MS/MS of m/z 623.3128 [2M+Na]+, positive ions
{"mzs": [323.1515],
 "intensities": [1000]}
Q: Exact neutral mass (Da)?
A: 300.1620
Q: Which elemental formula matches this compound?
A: C13H24N4O2S
Q: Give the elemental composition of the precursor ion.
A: C26H48N8NaO4S2+
Q: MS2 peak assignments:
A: 323.1515 C13H24N4NaO2S+
Q: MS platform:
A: Bruker timsTOF Pro 2
Q: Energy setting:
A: 40 eV
Q: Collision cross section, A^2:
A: 248.7
